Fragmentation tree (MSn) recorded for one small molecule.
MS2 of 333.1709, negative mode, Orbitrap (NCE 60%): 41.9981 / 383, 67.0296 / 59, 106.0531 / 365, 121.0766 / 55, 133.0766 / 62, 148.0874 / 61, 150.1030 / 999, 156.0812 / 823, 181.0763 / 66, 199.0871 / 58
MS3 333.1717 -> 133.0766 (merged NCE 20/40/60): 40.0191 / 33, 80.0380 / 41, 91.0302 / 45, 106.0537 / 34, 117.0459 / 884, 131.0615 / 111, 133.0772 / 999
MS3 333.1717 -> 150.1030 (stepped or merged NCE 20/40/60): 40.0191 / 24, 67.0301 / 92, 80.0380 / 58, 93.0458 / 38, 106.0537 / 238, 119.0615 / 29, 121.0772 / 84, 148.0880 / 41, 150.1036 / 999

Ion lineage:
C20H21N4O- -(C12H12N2O)-> C8H9N2-
C20H21N4O- -(C12H9NO)-> C8H12N3-
Precursor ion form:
[M-H]-
Which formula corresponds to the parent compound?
C20H22N4O
Resolved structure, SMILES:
O=C(c1ccc(Cc2ccccc2)[nH]1)N1CCCCC1c1ncc[nH]1
